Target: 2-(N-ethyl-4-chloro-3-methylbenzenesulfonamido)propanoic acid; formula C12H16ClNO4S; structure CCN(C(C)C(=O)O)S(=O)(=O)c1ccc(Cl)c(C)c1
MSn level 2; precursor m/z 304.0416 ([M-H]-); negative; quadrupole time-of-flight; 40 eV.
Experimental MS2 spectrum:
mz,intensity,formula
108.0126,28,C2H6NO2S-
125.0165,999,C7H6Cl-
140.0269,50,
141.0110,57,
166.0420,24,
168.0580,72,
188.9786,483,C7H6ClO2S-
232.0214,333,C9H11ClNO2S-
CCS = 165.1
